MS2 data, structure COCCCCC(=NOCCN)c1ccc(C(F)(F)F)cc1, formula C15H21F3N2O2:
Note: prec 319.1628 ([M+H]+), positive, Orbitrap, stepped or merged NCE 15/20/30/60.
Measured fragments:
productMz = { 41.0386, 43.0179, 45.0335, 55.0542, 56.0257, 62.0600, 71.0491, 87.0804, 130.0651, 131.0730, 180.0620, 200.0681, 226.0839, 228.0994, 258.1098, 259.1177 };
i = { 7, 3, 14, 5, 3, 4, 100, 12, 4, 3, 3, 10, 5, 4, 4, 4 };
